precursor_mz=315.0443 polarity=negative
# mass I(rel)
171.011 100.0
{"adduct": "[M-H]-", "candidate_formulas": "C15H12N2O4S (-0.6 ppm), C9H13N6O3PS (+2.6 ppm), C16H13FN2S2 (+3.7 ppm), C9H14ClF5O4 (+4.7 ppm); 41 CHNOPSFCl formulas within 5 ppm", "formula": "C15H12N2O4S", "smiles": "Cc1ccc(S(=O)(=O)Nc2nc3ccccc3c(=O)o2)cc1", "name": "4-methyl-N-(4-oxo-4H-3,1-benzoxazin-2-yl)benzenesulfonamide", "instrument": "Orbitrap ID-X", "collision_energy": "30% (normalized)"}
